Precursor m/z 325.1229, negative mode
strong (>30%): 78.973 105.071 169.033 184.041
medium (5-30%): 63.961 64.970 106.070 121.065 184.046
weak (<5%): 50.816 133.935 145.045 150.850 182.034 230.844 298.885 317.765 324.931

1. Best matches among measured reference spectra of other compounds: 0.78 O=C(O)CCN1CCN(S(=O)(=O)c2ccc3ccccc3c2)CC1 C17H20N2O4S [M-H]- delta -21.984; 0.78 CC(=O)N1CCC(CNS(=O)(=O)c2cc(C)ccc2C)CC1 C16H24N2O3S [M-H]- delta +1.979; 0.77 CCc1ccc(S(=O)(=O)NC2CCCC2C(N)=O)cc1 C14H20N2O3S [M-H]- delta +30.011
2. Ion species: [M-H]-
3. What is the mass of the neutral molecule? 326.1300
4. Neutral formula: C15H22N2O4S
5. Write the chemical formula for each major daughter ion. 169.033 C8H9O2S-; 105.071 C8H9-; 78.973 HNO2S-
6. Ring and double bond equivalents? 6
7. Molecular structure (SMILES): Cc1ccc(C)c(S(=O)(=O)N2CCN(C(C)C(=O)O)CC2)c1
8. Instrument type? Bruker timsTOF Pro 2
9. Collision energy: 60 eV
10. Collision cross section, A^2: 184.2
